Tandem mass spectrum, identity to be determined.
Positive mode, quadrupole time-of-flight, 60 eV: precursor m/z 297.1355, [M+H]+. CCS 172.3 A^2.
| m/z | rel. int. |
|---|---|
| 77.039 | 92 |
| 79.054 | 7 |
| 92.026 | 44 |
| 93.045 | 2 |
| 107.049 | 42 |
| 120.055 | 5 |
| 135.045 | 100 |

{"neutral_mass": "296.1273", "precursor_ion": "C16H17N4O2+", "fragments": "135.045 C8H7O2+, 107.049 C7H7O+, 77.039 C6H5+", "diagnostic_ions": "135.045 = methylenedioxybenzyl or methoxybenzoyl; 77.039 = phenyl", "formula": "C16H16N4O2", "rdbe": "11", "groups": "amide; methoxy; benzene ring; pyridine", "smiles": "COc1ccc(C(=O)N(C)Cc2nnc3ccccn23)cc1"}
